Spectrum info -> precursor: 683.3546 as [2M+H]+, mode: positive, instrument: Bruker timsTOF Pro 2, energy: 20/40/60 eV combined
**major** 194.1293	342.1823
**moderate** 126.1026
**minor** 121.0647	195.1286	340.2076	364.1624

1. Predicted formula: C19H23N3O3
2. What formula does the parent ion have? C38H47N6O6+
3. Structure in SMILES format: Cc1ccc(CC(=O)N2CCCC(c3noc(C4CC4)n3)C2)cc1O
4. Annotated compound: 1-[3-(5-cyclopropyl-1,2,4-oxadiazol-3-yl)piperidin-1-yl]-2-(3-hydroxy-4-methylphenyl)ethan-1-one
